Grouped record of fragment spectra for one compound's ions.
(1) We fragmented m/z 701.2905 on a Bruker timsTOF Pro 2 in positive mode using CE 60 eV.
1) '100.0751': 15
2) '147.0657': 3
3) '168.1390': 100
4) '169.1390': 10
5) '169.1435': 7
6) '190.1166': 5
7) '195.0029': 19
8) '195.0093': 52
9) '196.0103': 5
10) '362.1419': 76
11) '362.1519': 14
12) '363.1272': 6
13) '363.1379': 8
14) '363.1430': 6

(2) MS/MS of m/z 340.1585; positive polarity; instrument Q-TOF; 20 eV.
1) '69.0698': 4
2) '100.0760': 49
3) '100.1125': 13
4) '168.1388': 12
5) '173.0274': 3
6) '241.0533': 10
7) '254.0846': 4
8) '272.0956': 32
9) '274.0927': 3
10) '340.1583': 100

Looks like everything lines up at 339.1506 from 701.2905 as [2M+Na]+, 339.1512 from 340.1585 as [M+H]+ neutral.
Question: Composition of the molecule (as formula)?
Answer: C17H25NO4S
Question: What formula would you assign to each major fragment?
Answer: from the [2M+Na]+ precursor, 195.0093 C7H8NaO3S+, 168.1390 C10H18NO+, 100.0751 C5H10NO+
Question: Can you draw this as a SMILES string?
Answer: CC(C1CC1)N(C)C(=O)CCCOc1ccc(S(C)(=O)=O)cc1
Question: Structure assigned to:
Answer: N-(1-cyclopropylethyl)-4-(4-methanesulfonylphenoxy)-N-methylbutanamide
